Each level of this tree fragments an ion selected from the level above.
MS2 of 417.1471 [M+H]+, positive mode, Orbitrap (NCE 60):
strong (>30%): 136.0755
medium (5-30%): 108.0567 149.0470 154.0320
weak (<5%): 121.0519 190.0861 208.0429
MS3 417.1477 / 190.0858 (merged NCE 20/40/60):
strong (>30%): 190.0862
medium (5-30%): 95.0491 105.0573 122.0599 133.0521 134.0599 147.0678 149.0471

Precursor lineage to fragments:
C21H25N2O5S+, minus C10H13NO3S gives C11H12NO2+
{"formula": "C21H24N2O5S", "smiles": "CCOC(=O)c1cc(CC)sc1NC(=O)C1CC(=O)N(c2ccc(OC)cc2)C1"}
